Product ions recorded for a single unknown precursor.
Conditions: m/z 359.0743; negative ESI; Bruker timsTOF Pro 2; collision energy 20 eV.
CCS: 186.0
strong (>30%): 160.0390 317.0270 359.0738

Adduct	[M-H]-
Neutral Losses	C3H6 (propene) to 317.0270
Formula	C17H17ClN4OS
Smiles	CC(C)Sc1cccc(Cl)c1CNc1nnc(-c2ccncc2)o1
Name	N-{[2-chloro-6-(propan-2-ylsulfanyl)phenyl]methyl}-5-(pyridin-4-yl)-1,3,4-oxadiazol-2-amine
